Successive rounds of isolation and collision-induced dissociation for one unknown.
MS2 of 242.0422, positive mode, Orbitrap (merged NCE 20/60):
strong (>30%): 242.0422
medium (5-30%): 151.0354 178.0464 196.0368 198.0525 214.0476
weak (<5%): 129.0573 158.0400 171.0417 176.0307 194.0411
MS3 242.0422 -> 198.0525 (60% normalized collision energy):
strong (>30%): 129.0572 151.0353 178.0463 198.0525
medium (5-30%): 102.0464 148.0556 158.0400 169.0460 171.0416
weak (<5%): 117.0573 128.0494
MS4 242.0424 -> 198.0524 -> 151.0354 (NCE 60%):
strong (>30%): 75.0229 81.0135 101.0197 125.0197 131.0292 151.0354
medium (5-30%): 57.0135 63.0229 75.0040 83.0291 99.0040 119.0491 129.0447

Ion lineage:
C11H7F3NO2+ -(CO2)-> C10H7F3N+ -(CH2FN)-> C9H5F2+
{"adduct": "[M+H]+", "formula": "C11H6F3NO2", "smiles": "c1(C(=O)O)cncc2c(C(F)(F)F)cccc12", "name": "8-(Trifluoromethyl)isoquinoline-4-carboxylic acid"}
